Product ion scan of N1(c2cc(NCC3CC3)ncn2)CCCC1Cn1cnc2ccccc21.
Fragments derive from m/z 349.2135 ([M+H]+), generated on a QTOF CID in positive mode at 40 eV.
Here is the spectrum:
231.1610, 100
216.1360, 3
203.1291, 24
190.1216, 16
189.1136, 6
177.1140, 39
161.0933, 3
150.1029, 23
149.0820, 3
148.0865, 3
121.0637, 3
CCS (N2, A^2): 266.3
